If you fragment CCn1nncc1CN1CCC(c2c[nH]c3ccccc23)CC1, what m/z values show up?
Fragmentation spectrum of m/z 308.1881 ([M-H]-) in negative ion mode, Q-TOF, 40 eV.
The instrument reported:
large [above 30% of base peak]	142.066
medium [5-30%]	156.081, 168.081, 197.108, 199.124, 225.141, 308.186
small [below 5%]	155.074, 181.077, 211.125, 250.139
CCS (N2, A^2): 183.0
